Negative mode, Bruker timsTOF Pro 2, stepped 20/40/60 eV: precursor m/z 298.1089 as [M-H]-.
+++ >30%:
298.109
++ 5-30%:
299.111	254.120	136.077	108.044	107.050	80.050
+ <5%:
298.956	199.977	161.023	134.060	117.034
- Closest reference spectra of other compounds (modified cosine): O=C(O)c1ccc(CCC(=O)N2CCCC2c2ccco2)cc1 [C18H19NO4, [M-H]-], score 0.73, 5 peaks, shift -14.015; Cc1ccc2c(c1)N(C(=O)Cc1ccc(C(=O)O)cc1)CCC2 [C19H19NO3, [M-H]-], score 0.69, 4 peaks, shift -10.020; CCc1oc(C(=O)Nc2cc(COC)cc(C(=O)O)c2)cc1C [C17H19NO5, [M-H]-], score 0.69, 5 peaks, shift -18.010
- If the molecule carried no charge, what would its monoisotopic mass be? 299.1158
- Candidate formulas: C17H17NO4 (+1.4 ppm), C11H23Cl2N3O2 (-1.9 ppm), C18H18FNS (+5.9 ppm), C15H14FN5O (-6.9 ppm), C8H16F3N7S (+7.3 ppm); 34 CHNOPSFCl formulas within 10 ppm
- Neutral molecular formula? C17H17NO4
- Major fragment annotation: 254.120 C16H16NO2-; 161.023 C9H5O3-; 136.077 C8H10NO-; 134.060 C8H8NO-; 117.034 C8H5O-; 108.044 C6H6NO-; 107.050 C7H7O-; 80.050 C5H6N-
- Losses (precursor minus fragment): CO2 (carbon dioxide) to 254.120
- SMILES: O=C(O)c1cccc(CC(=O)N2CCCC2c2ccco2)c1
